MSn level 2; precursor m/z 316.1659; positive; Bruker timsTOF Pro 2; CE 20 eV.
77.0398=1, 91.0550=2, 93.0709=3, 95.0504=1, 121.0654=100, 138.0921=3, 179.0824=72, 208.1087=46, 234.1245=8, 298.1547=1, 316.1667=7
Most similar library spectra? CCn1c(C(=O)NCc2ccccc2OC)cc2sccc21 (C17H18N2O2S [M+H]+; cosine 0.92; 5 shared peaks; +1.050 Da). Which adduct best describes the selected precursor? [M+H]+. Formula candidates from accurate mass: C8H23FN7O3P (+0.7 ppm), C17H21N3O3 (+1.1 ppm), C11H22N7O2P (+4.3 ppm); 34 CHNOPSFCl formulas within 10 ppm. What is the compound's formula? C17H21N3O3. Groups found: amide; furan; pyrazole. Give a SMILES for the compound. CC1Cc2c(C(=O)N3CCCc4occc4C3)n[nH]c2C(C)O1.
